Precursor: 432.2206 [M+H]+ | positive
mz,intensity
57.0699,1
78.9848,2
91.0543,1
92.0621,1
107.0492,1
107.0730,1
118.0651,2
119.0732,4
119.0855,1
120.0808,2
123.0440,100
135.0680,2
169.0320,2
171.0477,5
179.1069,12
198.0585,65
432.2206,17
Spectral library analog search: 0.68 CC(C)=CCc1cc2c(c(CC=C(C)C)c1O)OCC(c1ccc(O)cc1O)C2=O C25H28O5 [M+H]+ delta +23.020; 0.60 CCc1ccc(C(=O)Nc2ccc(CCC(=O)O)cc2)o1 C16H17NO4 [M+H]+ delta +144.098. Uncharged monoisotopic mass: 431.2130. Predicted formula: C24H33NO4S. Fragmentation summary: 198.0585 C9H12NO2S+, 179.1069 C11H15O2+, 171.0477 C8H11O2S+, 123.0440 C7H7O2+, 119.0732 C8H9N+. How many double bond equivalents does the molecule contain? 9. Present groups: sulfone, phenol, tertiary amine, benzene ring. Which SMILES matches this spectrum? CC(C)(C)Oc1cc(CCC(C)(C)N2Cc3ccc(S(C)(=O)=O)cc3C2)ccc1O. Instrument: Orbitrap ID-X. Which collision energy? stepped or merged NCE 15/20/60.
